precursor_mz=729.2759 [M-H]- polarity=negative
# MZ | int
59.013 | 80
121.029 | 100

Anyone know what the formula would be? C37H46O15. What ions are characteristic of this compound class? 59.013 = acetate or sugar cross-ring ion. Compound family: Organic acids and derivatives > Carboxylic acids and derivatives. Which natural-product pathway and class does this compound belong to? Terpenoids / Diterpenoids / Jatrophane diterpenoids. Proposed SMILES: C=C1C(OC(C)=O)C(OC(=O)c2ccccc2)C(OC(C)=O)C(C)(C)C2OC(O)(C(C)C2=O)C2(OC(C)=O)CC(C)C(OC(C)=O)C2C1OC(C)=O. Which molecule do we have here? Kansuinin A. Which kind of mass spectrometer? Orbitrap ID-X. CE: 60% (normalized).
